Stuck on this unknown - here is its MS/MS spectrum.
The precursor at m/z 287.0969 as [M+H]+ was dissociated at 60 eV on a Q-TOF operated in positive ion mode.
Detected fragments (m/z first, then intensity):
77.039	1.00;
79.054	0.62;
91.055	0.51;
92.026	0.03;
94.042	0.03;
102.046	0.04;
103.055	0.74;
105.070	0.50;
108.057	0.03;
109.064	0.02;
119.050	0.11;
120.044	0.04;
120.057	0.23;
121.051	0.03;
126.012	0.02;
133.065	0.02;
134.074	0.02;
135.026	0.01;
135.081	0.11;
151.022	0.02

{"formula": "C14H14N4OS", "smiles": "COc1ccc(CCSc2nc3ncccn3n2)cc1"}
